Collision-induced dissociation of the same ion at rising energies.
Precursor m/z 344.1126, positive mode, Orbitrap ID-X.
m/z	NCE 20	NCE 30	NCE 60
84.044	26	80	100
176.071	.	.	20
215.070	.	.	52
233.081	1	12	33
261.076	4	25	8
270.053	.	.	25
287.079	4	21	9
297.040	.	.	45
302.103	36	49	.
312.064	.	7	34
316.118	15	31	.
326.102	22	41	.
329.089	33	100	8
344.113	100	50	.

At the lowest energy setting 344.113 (C18H18NO6+) is the base peak; at the highest, 84.044 (C4H6NO+) is.
1. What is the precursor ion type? [M+H]+
2. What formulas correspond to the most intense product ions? 329.089 C17H15NO6+; 326.102 C18H16NO5+; 316.118 C17H18NO5+; 312.064 C17H12O6+; 302.103 C16H16NO5+; 297.040 C16H9O6+; 287.079 C15H13NO5+; 270.053 C15H10O5+
3. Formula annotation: C18H17NO6
4. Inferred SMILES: CC(=O)c1c(O)c(C)c(O)c2c1OC1=CC(=O)C(=C(C)N)C(=O)C12C
5. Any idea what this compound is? Usenamine A
